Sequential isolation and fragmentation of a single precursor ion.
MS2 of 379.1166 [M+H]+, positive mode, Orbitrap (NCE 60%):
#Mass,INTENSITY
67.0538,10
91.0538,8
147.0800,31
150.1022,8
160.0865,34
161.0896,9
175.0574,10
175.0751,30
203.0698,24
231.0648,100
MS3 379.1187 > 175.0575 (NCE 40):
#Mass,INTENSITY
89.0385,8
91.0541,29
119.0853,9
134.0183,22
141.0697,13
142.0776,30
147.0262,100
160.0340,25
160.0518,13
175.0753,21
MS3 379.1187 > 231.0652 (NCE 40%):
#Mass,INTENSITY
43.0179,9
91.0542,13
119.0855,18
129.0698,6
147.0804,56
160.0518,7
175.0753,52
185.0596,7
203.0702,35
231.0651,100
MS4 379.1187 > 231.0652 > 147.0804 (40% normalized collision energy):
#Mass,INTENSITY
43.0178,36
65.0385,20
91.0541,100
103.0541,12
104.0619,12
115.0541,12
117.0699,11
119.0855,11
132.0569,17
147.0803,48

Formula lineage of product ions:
C22H19O6+ -(C9H8O2)-> C13H11O4+
Q: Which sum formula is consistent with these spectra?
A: C22H18O6
Q: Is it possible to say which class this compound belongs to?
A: Phenylpropanoids and polyketides > Flavonoids > Pyranoflavonoids
Q: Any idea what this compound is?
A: 2-(1,3-benzodioxol-5-yl)-5,9,10-trimethyl-2,3-dihydro-4H,8H-pyrano[2,3-f]chromene-4,8-dione
Q: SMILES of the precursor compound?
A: Cc1cc2oc(=O)c(C)c(C)c2c2c1C(=O)CC(c1ccc3c(c1)OCO3)O2
